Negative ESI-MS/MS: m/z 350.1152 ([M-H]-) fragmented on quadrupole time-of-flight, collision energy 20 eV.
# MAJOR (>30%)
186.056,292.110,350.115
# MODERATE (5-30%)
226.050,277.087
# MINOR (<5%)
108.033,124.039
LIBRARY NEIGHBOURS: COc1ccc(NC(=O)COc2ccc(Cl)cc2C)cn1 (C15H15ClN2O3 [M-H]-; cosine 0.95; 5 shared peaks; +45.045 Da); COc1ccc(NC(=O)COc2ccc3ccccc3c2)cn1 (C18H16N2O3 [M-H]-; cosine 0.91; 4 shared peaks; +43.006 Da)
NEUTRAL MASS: 351.1219
FORMULA: C19H17N3O4
FRAGMENTS: 292.110 C17H14N3O2-; 226.050 C13H8NO3-; 186.056 C11H8NO2-
SMILES: COc1ccc(NC(=O)COc2cccc(Oc3ccccn3)c2)cn1
